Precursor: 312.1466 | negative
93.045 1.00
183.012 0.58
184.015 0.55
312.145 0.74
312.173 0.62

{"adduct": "[M-H]-", "formula": "C16H19N5O2", "smiles": "Cc1cc(C(=O)NCc2cccc(N3CCOCC3)n2)cnn1", "instrument": "Orbitrap ID-X", "collision_energy": "NCE 20/45/60 merged"}
